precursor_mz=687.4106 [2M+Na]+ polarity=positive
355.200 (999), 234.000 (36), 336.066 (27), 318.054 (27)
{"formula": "C19H28N2O3", "precursor_ion": "C38H56N4NaO6+", "rdbe": "7", "instrument": "Bruker timsTOF Pro 2", "collision_energy": "40 eV", "ccs": "259.3"}
